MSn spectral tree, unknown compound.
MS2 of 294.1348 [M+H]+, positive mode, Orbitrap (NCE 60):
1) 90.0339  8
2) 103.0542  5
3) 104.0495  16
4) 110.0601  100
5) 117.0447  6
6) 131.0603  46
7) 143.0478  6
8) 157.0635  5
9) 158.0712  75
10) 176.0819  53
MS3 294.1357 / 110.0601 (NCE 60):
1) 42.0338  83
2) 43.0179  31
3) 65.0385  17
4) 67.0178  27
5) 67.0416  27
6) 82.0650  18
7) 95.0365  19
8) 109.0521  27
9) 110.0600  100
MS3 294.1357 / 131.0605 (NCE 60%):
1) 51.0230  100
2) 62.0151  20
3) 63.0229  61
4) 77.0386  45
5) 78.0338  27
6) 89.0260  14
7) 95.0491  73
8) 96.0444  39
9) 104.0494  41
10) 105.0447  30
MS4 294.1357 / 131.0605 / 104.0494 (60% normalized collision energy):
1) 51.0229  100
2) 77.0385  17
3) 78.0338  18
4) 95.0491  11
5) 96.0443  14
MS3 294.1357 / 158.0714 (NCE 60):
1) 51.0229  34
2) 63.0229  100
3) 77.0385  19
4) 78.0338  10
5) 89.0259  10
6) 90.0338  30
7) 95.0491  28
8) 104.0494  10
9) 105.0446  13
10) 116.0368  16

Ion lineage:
C16H16N5O+, minus C7H8N2O gives C9H8N3+
FORMULA	C16H15N5O
SMILES	Cc1cc(NC(=O)c2cncc(-c3cnn(C)c3)c2)ccn1
